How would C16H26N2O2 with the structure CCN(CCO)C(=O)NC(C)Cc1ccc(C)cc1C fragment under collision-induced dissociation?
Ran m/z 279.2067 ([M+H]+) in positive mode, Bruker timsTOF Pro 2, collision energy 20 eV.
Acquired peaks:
# over 30%
90.0920 [C4H12NO+]
# 5 to 30%
72.0820 [C4H10N+]	147.1178 [C11H15+]	279.2073 [C16H27N2O2+]
# up to 5%
119.0864 [C9H11+]	190.1235 [C12H16NO+]
